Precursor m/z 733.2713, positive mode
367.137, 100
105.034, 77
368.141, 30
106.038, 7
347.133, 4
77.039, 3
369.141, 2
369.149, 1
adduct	[2M+H]+
formula	C17H17F3N4O2
diagnostic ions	105.034 = benzoyl, 77.039 = phenyl
smiles	O=C(Cn1ccc(C(F)(F)F)n1)N1CCN(C(=O)c2ccccc2)CC1
instrument	Bruker timsTOF Pro 2
collision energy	20/40/60 eV combined
ccs	262.8
